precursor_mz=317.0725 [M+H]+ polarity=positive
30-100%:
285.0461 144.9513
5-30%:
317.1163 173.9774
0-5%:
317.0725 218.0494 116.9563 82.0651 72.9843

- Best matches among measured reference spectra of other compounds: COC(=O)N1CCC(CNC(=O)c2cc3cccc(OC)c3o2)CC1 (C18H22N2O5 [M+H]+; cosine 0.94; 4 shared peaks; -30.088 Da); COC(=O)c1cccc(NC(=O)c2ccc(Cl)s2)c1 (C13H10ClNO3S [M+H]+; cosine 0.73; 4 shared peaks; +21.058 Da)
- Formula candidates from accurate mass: C13H17ClN2O3S (+1.2 ppm), C11H19ClF2N2S2 (+1.9 ppm), C9H16O12 (+3.3 ppm), C7H18ClN6O2PS (+4.5 ppm); 43 CHNOPSFCl formulas within 5 ppm
- Which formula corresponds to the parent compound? C13H17ClN2O3S
- Write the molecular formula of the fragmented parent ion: C13H18ClN2O3S+
- Key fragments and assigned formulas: 285.0461 C12H14ClN2O2S+; 173.9774 C6H5ClNOS+; 144.9513 C5H2ClOS+
- In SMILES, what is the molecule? COC(=O)N1CCC(CNC(=O)c2ccc(Cl)s2)CC1
- Instrument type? Orbitrap ID-X
- Which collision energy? stepped or merged NCE 20/30/60
